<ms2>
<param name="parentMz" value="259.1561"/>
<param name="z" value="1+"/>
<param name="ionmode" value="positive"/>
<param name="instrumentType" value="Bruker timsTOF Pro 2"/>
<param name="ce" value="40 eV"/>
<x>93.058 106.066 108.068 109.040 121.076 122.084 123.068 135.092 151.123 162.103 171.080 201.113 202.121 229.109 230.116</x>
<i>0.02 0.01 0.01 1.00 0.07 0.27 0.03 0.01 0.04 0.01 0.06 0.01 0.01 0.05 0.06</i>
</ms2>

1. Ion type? [M+H]+
2. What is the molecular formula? C14H18N4O
3. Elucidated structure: Cc1cc(C(=O)Nc2cccc(N(C)CC)c2)[nH]n1
